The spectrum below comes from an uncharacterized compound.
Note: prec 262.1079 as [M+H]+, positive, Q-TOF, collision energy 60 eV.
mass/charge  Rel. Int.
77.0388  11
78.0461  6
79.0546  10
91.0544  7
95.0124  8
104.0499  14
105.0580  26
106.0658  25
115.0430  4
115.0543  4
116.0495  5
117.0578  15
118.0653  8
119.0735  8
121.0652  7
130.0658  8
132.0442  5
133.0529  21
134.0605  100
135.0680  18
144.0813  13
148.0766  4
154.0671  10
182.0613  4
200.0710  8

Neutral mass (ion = [M+H]+): 262.1079 - 1.0073 = 261.1006 Da.
Even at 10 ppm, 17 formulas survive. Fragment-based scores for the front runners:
C14H15NO4 +2.0 ppm, 99%
C8H16N5O3P +5.9 ppm, 98%
C12H12FN5O -7.5 ppm, 100%
C7H12FN7O3 +7.9 ppm, 97%
Tie-break: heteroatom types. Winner C14H15NO4 (+2.0 ppm, RDBE 8); runner-up C12H12FN5O needs more element kinds.
Interpretation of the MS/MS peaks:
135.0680 C8H9NO+, loss of C6H7O3
134.0605 C8H8NO+, loss of C6H8O3
133.0529 C8H7NO+, loss of C6H9O3
106.0658 C7H8N+, loss of C7H8O4
105.0580 C7H7N+, loss of C7H9O4
ID: COc1ccc2c(c1)CCN2C(=O)C1(C(=O)O)CC1  FORMULA: C14H15NO4
